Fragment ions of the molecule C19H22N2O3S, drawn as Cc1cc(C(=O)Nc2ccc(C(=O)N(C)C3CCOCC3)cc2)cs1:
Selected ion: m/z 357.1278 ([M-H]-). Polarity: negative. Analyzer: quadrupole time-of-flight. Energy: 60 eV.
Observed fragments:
mz: 97.0118 i: 100.0 assignment: C5H5S-; mz: 215.0413 i: 17.0 assignment: C12H9NOS-; mz: 118.0295 i: 7.8 assignment: C7H4NO-; mz: 96.0043 i: 4.1 assignment: C5H4S-
CCS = 198.5
